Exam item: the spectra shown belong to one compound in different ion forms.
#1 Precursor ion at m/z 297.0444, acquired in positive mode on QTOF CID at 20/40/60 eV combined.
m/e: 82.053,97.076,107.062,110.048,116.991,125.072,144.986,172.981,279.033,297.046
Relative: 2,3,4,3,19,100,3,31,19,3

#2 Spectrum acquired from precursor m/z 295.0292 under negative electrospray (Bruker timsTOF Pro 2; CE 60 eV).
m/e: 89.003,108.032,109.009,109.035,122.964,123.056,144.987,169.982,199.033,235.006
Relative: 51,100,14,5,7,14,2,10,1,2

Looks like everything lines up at 296.0371 from 297.0444 as [M+H]+, 296.0365 from 295.0292 as [M-H]- neutral.
1. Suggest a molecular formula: C13H10ClFN2O3
2. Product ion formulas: from the [M+H]+ precursor, 279.033 C13H9ClFN2O2+; 172.981 C7H3ClFO2+; 116.991 C5H3ClF+; 110.048 C5H6N2O+
3. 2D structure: c1(C(=O)Nc2cccn(C)c2=O)cc(F)cc(Cl)c1O
